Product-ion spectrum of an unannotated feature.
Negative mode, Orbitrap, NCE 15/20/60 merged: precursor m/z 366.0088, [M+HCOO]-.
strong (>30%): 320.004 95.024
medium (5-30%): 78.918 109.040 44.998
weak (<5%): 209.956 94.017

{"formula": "C13H12BrN3O2", "smiles": "COc1ncc(C(=O)NCc2cccc(Br)c2)cn1", "name": "N-[(3-BROMOPHENYL)METHYL]-2-METHOXYPYRIMIDINE-5-CARBOXAMIDE"}
